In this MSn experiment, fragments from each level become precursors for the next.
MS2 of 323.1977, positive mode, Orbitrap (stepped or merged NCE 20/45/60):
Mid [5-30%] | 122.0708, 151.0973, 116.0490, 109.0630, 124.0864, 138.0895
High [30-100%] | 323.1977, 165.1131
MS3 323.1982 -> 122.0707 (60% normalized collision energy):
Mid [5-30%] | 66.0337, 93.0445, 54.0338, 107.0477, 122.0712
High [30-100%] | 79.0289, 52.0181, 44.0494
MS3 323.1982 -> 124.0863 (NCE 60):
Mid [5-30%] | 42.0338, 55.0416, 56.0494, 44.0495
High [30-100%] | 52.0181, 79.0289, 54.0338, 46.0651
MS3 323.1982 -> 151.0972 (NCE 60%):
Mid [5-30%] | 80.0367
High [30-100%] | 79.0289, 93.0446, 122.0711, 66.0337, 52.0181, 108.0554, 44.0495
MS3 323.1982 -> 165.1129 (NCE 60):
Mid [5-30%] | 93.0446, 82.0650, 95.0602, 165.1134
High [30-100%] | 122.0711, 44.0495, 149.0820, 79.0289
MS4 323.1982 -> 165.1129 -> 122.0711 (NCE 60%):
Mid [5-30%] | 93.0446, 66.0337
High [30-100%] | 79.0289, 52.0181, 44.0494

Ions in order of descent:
C18H23N6+ -(C12H15N3)-> C6H8N3+
C18H23N6+ -(C12H13N3)-> C6H10N3+
C18H23N6+ -(C11H12N2)-> C7H11N4+
C18H23N6+ -(C10H10N2)-> C8H13N4+ -(C2H5N)-> C6H8N3+
Adduct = [M+H]+
Formula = C18H22N6
Smiles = CN(C)c1ccc(N2CCN(Cc3ccc(C#N)cc3)CC2)nn1
